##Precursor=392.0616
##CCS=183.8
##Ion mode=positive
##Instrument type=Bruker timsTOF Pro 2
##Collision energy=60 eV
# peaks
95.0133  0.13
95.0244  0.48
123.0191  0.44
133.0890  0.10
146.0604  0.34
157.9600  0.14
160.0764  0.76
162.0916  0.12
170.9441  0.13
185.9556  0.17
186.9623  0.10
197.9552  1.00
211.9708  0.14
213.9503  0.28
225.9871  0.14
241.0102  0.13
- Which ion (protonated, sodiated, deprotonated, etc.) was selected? [M+H]+
- What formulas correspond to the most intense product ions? 213.9503 C7H5BrNO2+; 197.9552 C7H5BrNO+; 160.0764 C10H10NO+; 123.0191 C5H3N2O2+; 95.0244 C4H3N2O+
- Calculated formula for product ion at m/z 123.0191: C5H3N2O2+
- Top-ranked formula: C17H18BrN3O3
- Structure, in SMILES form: CCn1nc(C(=O)N2CC(C)(C)Oc3cc(Br)ccc32)ccc1=O
